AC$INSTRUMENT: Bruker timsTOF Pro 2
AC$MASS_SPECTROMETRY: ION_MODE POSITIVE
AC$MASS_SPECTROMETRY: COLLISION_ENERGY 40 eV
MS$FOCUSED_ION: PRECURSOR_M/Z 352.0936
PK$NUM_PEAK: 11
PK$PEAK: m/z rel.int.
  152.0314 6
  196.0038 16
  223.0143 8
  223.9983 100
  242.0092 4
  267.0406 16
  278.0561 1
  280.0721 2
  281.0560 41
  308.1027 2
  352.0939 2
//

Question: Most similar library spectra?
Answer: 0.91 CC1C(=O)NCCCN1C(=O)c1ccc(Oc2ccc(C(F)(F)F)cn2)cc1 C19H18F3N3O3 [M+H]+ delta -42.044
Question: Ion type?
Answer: [M+H]+
Question: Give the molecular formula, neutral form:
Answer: C16H15F2N3O2S
Question: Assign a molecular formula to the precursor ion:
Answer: C16H16F2N3O2S+
Question: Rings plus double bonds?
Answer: 10
Question: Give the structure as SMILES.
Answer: CC1C(=O)N(C)CCN1C(=O)c1csc(-c2c(F)cccc2F)n1
